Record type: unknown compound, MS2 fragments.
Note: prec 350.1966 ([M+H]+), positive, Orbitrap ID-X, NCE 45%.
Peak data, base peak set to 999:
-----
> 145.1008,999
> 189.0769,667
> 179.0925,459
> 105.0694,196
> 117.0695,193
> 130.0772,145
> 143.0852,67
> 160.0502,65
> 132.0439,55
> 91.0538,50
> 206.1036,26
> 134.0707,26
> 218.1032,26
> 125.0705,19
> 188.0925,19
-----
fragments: 189.0769 C9H9N4O+, 145.1008 C11H13+, 105.0694 C8H9+
diagnostic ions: 91.0538 = benzyl/tropylium
formula: C20H23N5O
rdbe: 12
smiles: Cc1cc(C)n2nc(CC(=O)N3CCCC3c3ccccc3C)nc2n1
